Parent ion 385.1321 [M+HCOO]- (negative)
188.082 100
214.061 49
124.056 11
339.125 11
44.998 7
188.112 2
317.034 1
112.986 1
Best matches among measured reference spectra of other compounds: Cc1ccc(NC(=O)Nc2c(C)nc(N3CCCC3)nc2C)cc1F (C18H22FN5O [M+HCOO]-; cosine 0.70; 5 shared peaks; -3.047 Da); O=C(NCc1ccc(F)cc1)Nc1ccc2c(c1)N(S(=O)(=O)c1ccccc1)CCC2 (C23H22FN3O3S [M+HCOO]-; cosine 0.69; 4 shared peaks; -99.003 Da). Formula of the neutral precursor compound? C18H17FN4O2. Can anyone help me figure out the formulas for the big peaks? 339.125 C18H16FN4O2-, 214.061 C11H8N3O2-. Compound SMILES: N(C(=O)Nc1c(C)nc2cc(C)ccn2c1=O)c1ccc(C)c(F)c1. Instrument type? Orbitrap ID-X. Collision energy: NCE 20.
